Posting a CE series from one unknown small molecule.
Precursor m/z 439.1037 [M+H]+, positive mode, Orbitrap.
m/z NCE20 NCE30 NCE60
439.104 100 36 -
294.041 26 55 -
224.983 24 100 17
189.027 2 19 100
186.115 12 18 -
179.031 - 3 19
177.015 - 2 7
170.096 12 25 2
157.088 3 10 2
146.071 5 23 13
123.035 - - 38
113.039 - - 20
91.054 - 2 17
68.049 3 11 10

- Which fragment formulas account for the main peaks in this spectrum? 294.041 C11H11F3NO3S+; 224.983 C7H4F3O3S+; 146.071 C8H8N3+; 68.049 C4H6N+
- Elemental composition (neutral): C19H17F3N4O3S
- Structure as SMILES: O=S(=O)(c1ccc(OC(F)(F)F)cc1)N1CCC(n2cc(-c3ccccc3)nn2)C1
